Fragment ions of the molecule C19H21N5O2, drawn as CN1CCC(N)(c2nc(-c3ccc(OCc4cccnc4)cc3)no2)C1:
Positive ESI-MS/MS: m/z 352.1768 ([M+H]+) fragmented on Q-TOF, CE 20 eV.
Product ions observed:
- minor (below 5%): 335.1501 295.1216 281.1417 110.0597
- intermediate (5-30%): 309.1349 252.0767 226.0981 217.0855 93.0571
- dominant (above 30% of base peak): 352.1765 260.1268 99.0920
CCS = 196.9
